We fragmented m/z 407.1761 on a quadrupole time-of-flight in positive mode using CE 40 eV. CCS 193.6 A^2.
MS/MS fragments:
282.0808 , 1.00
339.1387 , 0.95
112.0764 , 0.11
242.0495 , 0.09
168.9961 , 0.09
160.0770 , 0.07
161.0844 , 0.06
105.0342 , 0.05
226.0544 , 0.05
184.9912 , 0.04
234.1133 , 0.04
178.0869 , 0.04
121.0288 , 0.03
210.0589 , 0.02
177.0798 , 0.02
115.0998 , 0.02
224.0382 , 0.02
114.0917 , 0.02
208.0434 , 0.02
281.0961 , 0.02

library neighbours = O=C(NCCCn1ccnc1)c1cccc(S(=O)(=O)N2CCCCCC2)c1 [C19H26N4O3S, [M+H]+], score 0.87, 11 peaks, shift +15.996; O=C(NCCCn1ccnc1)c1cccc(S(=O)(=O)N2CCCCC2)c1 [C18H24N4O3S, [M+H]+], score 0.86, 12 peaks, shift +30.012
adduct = [M+H]+
neutral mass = 406.1675
formula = C19H26N4O4S
name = 3-[(2,6-dimethylmorpholin-4-yl)sulfonyl]-N-[3-(1H-imidazol-1-yl)propyl]benzamide
smiles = CC1CN(S(=O)(=O)c2cccc(C(=O)NCCCn3ccnc3)c2)CC(C)O1
